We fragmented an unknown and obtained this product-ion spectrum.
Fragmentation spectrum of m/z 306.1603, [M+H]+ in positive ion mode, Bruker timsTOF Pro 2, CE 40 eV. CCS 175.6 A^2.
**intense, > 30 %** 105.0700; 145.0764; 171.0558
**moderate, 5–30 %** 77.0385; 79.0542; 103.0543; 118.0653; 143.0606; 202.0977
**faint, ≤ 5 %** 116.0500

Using [M+H]+, the arithmetic 306.1603 - 1.0073 gives 305.1530 Da for M.
Considering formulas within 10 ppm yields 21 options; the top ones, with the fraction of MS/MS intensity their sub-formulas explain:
C19H19N3O +0.7 ppm, 100%
C16H20FN3O2 -3.1 ppm, 100%
C7H22F2N7O2P -3.4 ppm, 93%
Equal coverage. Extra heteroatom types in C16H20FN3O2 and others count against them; C19H19N3O stands (+0.7 ppm, RDBE 12).
So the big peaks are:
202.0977 C11H12N3O+, loss of C8H8
171.0558 C10H7N2O+, loss of C9H13N
145.0764 C9H9N2+, loss of C10H11NO
143.0606 C9H7N2+, loss of C10H13NO
105.0700 C8H9+, loss of C11H11N3O
Annotation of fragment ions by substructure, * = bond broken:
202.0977 *N(C)C(=O)c1ccc(-n2cccn2)cc1
171.0558 *C(=O)c1ccc(-n2cccn2)cc1
145.0764 *c1ccc(-n2cccn2)cc1
143.0606 *c1ccc(-n2cccn2)cc1
The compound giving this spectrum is N-methyl-N-(1-phenylethyl)-4-(1H-pyrazol-1-yl)benzamide, C19H19N3O, SMILES C(=O)(c1ccc(-n2cccn2)cc1)N(C)C(C)c1ccccc1.
